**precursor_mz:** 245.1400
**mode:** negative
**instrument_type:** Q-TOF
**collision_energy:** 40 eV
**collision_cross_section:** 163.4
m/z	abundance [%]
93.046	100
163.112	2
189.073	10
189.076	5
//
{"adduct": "[M-H]-", "formula": "C13H18N4O", "groups": "tertiary amine, urea, pyridine, piperazine", "name": "4-cyclopropyl-N-(pyridin-3-yl)piperazine-1-carboxamide", "smiles": "O=C(Nc1cccnc1)N1CCN(C2CC2)CC1"}
